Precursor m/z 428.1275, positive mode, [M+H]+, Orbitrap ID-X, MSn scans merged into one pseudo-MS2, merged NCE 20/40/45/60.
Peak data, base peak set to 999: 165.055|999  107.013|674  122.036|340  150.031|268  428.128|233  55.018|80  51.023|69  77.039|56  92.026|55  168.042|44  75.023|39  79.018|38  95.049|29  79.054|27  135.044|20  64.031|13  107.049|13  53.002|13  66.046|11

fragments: 165.055 C9H9O3+, 150.031 C8H6O3+, 122.036 C7H6O2+, 92.026 C6H4O+, 77.039 C6H5+
diagnostic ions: 77.039 = phenyl
formula: C21H21N3O5S
rdbe: 13
smiles: CCS(=O)(=O)c1ccc(-c2ccc(NC(=O)c3c(OC)cccc3OC)cc2)nn1
name: N-(4-(6-(ethylsulfonyl)pyridazin-3-yl)phenyl)-2,6-dimethoxybenzamide
